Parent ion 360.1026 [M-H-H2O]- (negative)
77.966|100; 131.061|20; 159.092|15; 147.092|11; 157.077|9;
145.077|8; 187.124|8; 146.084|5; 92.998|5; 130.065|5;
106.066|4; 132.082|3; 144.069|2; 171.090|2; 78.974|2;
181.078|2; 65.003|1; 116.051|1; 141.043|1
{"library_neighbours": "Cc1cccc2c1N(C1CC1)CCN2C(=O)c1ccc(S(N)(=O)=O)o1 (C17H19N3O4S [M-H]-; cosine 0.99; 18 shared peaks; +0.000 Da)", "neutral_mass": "379.1202", "formula": "C17H21N3O5S", "smiles": "Cc1cc(C(=O)O)ccc1S(=O)(=O)Nc1cnn(C2CCOCC2)c1C", "instrument": "Bruker timsTOF Pro 2", "collision_energy": "60 eV", "ccs": "183.4"}
